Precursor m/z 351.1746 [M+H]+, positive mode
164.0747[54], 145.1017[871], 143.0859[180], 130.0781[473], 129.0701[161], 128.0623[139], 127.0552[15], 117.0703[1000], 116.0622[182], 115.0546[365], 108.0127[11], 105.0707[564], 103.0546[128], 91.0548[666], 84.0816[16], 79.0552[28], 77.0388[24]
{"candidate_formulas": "C15H24F6O2 (-2.1 ppm), C18H26N2O3S (+2.6 ppm), C16H28FO5P (+4.2 ppm), C18H26F4S (-5.2 ppm), C10H23ClN10O2 (-5.9 ppm); 53 CHNOPSFCl formulas within 10 ppm", "formula": "C18H26N2O3S", "rdbe": "7", "smiles": "CC1C(C)S(=O)(=O)CCN1C(=O)NC1CCCCc2ccccc21", "instrument": "Bruker timsTOF Pro 2", "collision_energy": "60 eV", "ccs": "183.4"}
